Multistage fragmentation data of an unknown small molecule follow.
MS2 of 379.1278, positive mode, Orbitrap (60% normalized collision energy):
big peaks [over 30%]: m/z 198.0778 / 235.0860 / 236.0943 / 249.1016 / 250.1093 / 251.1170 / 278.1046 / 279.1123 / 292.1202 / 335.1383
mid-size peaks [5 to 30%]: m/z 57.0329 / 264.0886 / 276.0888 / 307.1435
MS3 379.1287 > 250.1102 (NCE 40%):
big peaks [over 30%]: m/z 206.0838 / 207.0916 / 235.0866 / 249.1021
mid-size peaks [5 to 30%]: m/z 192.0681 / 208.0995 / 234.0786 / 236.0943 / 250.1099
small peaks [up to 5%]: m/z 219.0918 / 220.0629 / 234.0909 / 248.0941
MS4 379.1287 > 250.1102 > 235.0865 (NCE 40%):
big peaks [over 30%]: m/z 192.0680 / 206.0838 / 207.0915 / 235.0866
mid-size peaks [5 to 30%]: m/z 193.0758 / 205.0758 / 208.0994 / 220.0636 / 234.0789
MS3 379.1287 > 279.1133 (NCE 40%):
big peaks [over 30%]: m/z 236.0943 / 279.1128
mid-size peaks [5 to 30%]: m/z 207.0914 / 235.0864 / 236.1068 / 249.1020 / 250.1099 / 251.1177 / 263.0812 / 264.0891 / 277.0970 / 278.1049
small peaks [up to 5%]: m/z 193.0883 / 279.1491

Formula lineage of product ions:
C21H19N2O5+ -(C5H5O4)-> C16H14N2O+ -(CH3)-> C15H11N2O+
C21H19N2O5+ -(C4H4O3)-> C17H15N2O2+
1. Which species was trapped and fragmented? [M+H]+
2. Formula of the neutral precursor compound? C21H18N2O5
3. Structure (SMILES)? CCC1(O)C(=O)OCc2c1cc1n(c2=O)Cc2cc3cc(OC)ccc3nc2-1
4. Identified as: 10-Methoxycamptothecin
5. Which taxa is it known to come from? Nicotiana tabacum, Camptotheca acuminata
